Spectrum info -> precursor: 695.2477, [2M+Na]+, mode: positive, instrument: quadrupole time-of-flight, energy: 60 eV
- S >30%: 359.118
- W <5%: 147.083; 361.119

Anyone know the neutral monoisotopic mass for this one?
336.1285
Formula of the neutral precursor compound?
C17H18F2N2O3
Resolved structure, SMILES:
O=C(CN1CC(O)CC1c1ccc(F)c(F)c1)NCc1ccco1
